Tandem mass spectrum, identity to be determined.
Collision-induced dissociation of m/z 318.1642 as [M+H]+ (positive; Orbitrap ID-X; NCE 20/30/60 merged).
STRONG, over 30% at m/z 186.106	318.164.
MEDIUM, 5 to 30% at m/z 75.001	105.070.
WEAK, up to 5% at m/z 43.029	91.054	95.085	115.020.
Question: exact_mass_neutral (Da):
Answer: 317.1562
Question: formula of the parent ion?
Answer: C17H24N3OS+
Question: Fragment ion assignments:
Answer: 186.106 C8H16N3S+; 105.070 C8H9+
Question: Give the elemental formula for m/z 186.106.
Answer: C8H16N3S+
Question: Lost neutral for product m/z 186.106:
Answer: C9H8O
Question: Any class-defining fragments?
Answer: 91.054 = benzyl/tropylium
Question: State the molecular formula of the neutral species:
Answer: C17H23N3OS
Question: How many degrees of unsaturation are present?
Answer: 8
Question: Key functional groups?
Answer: amide, benzene ring
Question: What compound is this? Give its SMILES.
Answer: CCCCCCc1nnc(NC(=O)CCc2ccccc2)s1
